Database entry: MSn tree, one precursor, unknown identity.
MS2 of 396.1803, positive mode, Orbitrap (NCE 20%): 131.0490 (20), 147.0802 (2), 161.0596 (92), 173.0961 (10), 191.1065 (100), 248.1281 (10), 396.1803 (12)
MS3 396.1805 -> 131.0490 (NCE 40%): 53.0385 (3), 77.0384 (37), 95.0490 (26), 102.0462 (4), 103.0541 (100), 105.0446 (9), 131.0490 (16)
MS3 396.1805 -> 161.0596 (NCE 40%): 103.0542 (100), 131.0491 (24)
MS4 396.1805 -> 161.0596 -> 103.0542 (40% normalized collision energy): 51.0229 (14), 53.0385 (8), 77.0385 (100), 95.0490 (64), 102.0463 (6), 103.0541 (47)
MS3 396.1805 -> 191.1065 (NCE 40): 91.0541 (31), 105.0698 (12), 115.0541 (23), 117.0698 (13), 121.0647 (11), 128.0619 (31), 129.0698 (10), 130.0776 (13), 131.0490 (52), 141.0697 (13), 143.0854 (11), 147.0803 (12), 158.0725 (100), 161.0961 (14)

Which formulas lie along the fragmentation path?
C23H26NO5+ -(C14H19NO4)-> C9H7O+
C23H26NO5+ -(C13H17NO3)-> C10H9O2+ -(C2H2O2)-> C8H7+
C23H26NO5+ -(C11H11NO3)-> C12H15O2+
Adduct: [M+H-H2O]+
Formula: C23H27NO6
Smiles: COc1ccccc1C1(C(=O)NCCC(O)c2ccc3c(c2)OCO3)CCOCC1
